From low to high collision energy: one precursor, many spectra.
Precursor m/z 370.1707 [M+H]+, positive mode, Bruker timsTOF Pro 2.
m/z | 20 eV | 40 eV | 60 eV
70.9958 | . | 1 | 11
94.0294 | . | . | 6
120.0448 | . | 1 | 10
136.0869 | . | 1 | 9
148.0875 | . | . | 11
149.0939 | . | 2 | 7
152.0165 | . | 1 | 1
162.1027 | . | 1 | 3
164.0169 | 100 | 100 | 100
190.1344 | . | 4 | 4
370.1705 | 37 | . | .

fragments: 164.0169 C8H6NOS+; 148.0875 C8H10N3+
formula: C19H23N5OS
smiles: CCc1cc(N2CCCC(NCc3cnc(-c4ccco4)s3)C2)ncn1
